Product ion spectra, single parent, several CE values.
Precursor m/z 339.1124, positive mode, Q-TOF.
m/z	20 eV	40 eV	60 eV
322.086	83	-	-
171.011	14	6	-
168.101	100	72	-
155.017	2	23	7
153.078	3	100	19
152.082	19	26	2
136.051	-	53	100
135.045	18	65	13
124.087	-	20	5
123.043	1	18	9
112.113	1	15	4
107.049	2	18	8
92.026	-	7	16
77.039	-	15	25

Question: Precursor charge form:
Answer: [M+H]+
Question: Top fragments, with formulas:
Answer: 322.086 C14H16N3O4S+; 171.011 C7H7O3S+; 155.017 C7H7O2S+; 153.078 C6H9N4O+; 152.082 C7H10N3O+; 136.051 C6H6N3O+; 124.087 C6H10N3+; 107.049 C7H7O+
Question: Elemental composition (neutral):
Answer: C14H18N4O4S
Question: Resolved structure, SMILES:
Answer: COc1ccc(S(=O)(=O)Nc2c(C(C)C)n[nH]c2C(N)=O)cc1
